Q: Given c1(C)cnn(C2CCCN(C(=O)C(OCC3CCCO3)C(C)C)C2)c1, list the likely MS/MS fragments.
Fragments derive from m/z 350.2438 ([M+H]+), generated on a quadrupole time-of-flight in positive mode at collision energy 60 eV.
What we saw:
pk 138.128 64 C9H16N+ | pk 123.105 16 C8H13N+ | pk 122.096 7 C8H12N+ | pk 110.096 12 C7H12N+ | pk 108.081 6 C7H10N+ | pk 95.061 7 C5H7N2+ | pk 85.065 42 C5H9O+ | pk 84.081 100 C5H10N+ | pk 83.061 9 C4H7N2+ | pk 83.049 5 C5H7O+ | pk 82.066 10 C5H8N+ | pk 67.054 5 C5H7+
Ion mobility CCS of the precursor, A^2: 182.1
